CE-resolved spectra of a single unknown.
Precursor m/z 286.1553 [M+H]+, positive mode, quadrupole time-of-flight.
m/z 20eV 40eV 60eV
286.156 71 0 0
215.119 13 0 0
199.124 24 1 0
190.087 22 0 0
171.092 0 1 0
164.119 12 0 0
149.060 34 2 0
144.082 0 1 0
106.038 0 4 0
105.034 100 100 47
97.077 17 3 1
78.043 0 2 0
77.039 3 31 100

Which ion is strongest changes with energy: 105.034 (C7H5O+) at the low end, 77.039 (C6H5+) at the high end.
Major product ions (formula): 190.087 C11H12NO2+; 164.119 C9H14N3+; 149.060 C9H9O2+; 105.034 C7H5O+; 97.077 C5H9N2+; 77.039 C6H5+
Give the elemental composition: C16H19N3O2
Which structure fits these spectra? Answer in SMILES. c1ccccc1C(=O)N1CCOC(c2cnn(CC)c2)C1
What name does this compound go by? 4-benzoyl-2-(1-ethyl-1H-pyrazol-4-yl)morpholine
